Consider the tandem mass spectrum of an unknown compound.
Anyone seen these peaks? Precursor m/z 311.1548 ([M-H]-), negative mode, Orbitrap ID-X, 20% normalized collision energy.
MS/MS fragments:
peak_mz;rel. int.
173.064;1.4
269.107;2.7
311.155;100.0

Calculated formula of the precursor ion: C14H23N4O2S-. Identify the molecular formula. C14H24N4O2S. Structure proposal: CC(C)n1ncnc1CNS(=O)(=O)CC12CCC(CC1)C2.
